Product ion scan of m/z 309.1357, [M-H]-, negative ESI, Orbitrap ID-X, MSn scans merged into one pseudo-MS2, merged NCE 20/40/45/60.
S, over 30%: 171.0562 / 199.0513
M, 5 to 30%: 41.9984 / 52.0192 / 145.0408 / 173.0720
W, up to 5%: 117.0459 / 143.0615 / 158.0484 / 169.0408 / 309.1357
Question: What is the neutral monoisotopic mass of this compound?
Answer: 310.1430
Question: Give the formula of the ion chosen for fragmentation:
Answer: C17H17N4O2-
Question: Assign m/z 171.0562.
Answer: C10H7N2O-
Question: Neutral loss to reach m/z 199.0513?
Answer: C6H10N2
Question: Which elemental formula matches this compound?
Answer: C17H18N4O2
Question: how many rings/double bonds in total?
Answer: 11
Question: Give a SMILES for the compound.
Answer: c12ccccc1[nH]c(CCC(=O)NCc1cccn1C)nc2=O
